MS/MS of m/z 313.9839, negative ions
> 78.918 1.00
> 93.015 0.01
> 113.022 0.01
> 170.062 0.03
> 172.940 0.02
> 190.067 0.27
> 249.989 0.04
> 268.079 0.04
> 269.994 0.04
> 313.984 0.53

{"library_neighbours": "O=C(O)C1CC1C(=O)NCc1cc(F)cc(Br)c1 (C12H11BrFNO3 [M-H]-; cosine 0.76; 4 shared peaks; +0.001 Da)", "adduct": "[M-H]-", "formula": "C12H11BrFNO3", "precursor_ion": "C12H10BrFNO3-", "fragments": "269.994 C11H10BrFNO-; 190.067 C11H9FNO-; 78.918 Br-", "diagnostic_ions": "78.918 = bromide", "rdbe": "7", "smiles": "c1(F)cc(Br)cc(C(=O)N2CCCC2C(=O)O)c1", "instrument": "Bruker timsTOF Pro 2", "collision_energy": "stepped 20/40/60 eV", "ccs": "221.8"}
